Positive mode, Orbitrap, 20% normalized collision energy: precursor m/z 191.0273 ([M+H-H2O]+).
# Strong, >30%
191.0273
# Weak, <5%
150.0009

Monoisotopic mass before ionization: 208.0306. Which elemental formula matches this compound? C9H8N2O2S. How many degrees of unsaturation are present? 7. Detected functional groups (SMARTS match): carboxylic acid; thiazole. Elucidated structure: c1(C)nc(-c2c[nH]cc2C(=O)O)cs1.
